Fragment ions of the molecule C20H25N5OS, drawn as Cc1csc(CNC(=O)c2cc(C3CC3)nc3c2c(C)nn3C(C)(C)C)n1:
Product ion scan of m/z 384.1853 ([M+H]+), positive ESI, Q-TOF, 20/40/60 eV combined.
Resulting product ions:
112.022: 97
172.087: 382
173.095: 298
200.083: 272
229.109: 251
310.113: 45
328.124: 999
384.186: 110
Ion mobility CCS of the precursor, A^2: 202.4
